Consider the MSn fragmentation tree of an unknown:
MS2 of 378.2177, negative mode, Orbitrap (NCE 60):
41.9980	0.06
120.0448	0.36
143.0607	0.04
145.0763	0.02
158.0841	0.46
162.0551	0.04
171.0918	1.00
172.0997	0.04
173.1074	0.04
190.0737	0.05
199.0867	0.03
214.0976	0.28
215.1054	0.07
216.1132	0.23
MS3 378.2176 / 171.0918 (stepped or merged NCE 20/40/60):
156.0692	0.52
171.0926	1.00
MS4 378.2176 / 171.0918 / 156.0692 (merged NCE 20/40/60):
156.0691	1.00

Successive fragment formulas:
C23H28N3O2-, minus C12H17NO2 gives C11H11N2-, minus CH3 gives C10H8N2-
What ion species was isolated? [M-H]-
Which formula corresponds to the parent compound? C23H29N3O2
Putative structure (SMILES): CCCCOc1ccc(CNC(=O)CCc2ccc3nc(CC)[nH]c3c2)cc1
Record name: N-[(4-BUTOXYPHENYL)METHYL]-3-(2-ETHYL-1H-1,3-BENZODIAZOL-5-YL)PROPANAMIDE
